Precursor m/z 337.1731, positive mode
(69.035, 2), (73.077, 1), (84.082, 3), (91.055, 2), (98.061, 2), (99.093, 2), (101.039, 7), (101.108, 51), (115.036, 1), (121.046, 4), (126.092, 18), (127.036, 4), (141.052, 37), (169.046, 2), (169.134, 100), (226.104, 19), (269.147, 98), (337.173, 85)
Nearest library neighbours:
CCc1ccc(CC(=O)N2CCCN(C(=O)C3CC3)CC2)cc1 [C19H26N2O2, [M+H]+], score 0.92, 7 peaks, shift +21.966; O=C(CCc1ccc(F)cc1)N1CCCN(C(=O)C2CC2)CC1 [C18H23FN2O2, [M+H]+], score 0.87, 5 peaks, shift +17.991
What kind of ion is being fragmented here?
[M+H]+
Formulas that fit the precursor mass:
C18H22F2N2O2 (+2.6 ppm), C12H24F4N2O4 (-4.2 ppm), C15H26ClF5 (+4.5 ppm), C14H29N2O3PS (+6.5 ppm), C16H21F5N2 (+9.9 ppm); 40 CHNOPSFCl formulas within 10 ppm
Anyone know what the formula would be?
C18H22F2N2O2
Major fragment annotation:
269.147 C14H19F2N2O+; 226.104 C12H14F2NO+; 169.134 C9H17N2O+; 141.052 C8H7F2+; 101.108 C5H13N2+
Equivalents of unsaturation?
8
Give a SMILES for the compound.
O=C(CCc1cccc(F)c1F)N1CCCN(C(=O)C2CC2)CC1
MS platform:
Bruker timsTOF Pro 2
Collision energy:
20/40/60 eV combined
CCS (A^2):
172.1
